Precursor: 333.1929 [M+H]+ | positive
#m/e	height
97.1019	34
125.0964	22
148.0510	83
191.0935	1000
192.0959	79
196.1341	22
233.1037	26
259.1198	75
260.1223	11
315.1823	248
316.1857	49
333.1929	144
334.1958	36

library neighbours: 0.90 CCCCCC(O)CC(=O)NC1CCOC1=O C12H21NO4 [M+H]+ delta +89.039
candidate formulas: C14H25FN4O4 (-1.1 ppm), C17H24N4O3 (+2.4 ppm), C13H28F3N2O2P (+4.7 ppm); 25 CHNOPSFCl formulas within 10 ppm
formula: C17H24N4O3
rdbe: 8
smiles: CN(Cc1nc(-c2cccnc2)no1)C(=O)CC(O)CC(C)(C)C
instrument: Bruker timsTOF Pro 2
collision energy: 20 eV
ccs: 183.1
